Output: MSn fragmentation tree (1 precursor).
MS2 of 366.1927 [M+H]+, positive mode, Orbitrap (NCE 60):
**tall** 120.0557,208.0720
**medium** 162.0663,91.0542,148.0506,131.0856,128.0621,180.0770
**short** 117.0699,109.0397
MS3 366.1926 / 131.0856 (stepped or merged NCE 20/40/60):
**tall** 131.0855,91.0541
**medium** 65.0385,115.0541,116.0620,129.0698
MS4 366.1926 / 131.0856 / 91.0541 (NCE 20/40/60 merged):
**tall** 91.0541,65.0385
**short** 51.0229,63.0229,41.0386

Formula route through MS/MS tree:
C20H24N5O2+, minus C10H13N5O2 gives C10H11+, minus C3H4 gives C7H7+
1. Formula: C20H23N5O2
2. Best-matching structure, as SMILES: Cc1oc(-c2cnn(C)c2)nc1C(=O)N1CC(CN)C(c2ccccc2)C1
